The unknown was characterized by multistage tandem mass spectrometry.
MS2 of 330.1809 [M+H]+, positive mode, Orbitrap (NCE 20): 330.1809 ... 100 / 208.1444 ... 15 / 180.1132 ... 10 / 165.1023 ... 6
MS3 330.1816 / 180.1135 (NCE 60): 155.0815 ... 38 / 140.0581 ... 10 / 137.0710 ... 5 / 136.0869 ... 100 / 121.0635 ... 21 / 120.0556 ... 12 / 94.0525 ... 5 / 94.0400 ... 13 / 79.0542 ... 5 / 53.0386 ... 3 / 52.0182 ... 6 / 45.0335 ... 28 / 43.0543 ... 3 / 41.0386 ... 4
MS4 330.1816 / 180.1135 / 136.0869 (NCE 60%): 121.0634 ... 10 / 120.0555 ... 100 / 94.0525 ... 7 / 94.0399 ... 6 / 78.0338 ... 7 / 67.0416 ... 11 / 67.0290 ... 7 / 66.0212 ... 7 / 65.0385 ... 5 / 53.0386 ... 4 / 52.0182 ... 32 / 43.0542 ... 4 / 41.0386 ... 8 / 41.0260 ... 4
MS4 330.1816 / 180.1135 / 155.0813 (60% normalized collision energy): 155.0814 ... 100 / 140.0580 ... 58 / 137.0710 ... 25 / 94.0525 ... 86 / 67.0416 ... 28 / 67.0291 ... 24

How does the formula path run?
C18H24N3O3+, minus C9H10O2 gives C9H14N3O+, minus C2H4O gives C7H10N3+
Formula	C18H23N3O3
Smiles	CCn1nc(C(C)C)cc1C(=O)N1CCOc2cc(O)ccc2C1
Name	4-[1-ethyl-3-(propan-2-yl)-1H-pyrazole-5-carbonyl]-2,3,4,5-tetrahydro-1,4-benzoxazepin-8-ol
